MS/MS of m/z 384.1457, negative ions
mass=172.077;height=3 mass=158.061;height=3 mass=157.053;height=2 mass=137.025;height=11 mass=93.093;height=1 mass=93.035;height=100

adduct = [M-H]-
candidate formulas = C21H23NO6 (+1.1 ppm), C11H25Cl2N9O2 (+5.6 ppm), C15H27ClF2N3O2P (+8.4 ppm); 86 CHNOPSFCl formulas within 10 ppm
formula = C21H23NO6
smiles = O=C(O)CC1CN(C(=O)c2ccccc2OCCOc2ccccc2)CCO1
instrument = Bruker timsTOF Pro 2
collision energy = 40 eV
ccs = 192.1
